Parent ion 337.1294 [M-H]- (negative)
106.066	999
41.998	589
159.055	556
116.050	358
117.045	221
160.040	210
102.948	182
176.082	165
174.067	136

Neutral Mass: 338.1379
Formula: C18H18N4O3
Fragments: 159.055 C9H7N2O-; 106.066 C7H8N-; 41.998 CNO-
Smiles: CC(=O)Nc1ccc(C=NNC(=O)CNC(=O)c2ccccc2)cc1
Instrument: Orbitrap ID-X
Collision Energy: NCE 60
